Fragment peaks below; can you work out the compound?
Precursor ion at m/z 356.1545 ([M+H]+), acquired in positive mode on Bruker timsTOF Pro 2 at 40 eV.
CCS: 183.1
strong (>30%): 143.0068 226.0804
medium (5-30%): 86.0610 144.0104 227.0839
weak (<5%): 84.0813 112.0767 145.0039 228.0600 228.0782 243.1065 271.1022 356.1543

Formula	C17H23ClFN3O2
Smiles	O=C(NC1CCCN(Cc2ccc(F)cc2Cl)C1)C1CC(O)CN1
